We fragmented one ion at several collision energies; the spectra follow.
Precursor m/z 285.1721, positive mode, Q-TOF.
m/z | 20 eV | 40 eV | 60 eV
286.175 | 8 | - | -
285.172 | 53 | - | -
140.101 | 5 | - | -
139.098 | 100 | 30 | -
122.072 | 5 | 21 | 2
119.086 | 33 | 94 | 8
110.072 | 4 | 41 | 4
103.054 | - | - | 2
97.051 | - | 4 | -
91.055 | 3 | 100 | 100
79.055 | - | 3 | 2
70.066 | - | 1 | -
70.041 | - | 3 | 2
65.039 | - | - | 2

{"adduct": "[M+H]+", "fragments": "139.098 C6H11N4+; 122.072 C6H8N3+; 119.086 C9H11+; 110.072 C5H8N3+", "formula": "C16H20N4O", "smiles": "c1ccccc1C(C)(C)C(=O)NCc1nncn1C1CC1"}
